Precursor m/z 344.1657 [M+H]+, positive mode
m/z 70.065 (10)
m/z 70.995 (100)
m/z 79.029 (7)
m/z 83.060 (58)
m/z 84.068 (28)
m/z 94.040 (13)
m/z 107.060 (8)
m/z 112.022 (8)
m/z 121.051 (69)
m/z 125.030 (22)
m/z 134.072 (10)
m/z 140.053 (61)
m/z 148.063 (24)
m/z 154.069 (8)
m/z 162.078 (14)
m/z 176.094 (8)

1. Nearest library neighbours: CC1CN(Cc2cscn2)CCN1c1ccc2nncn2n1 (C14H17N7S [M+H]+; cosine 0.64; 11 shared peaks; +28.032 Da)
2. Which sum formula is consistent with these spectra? C16H21N7S
3. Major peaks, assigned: 148.063 C6H6N5+, 140.053 C7H10NS+, 121.051 C5H5N4+, 84.068 C4H8N2+, 83.060 C4H7N2+
4. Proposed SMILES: CCCc1nc(CN2CCN(c3ccc4nncn4n3)CC2)cs1
5. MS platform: Bruker timsTOF Pro 2
6. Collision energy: 60 eV
7. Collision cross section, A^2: 190.0
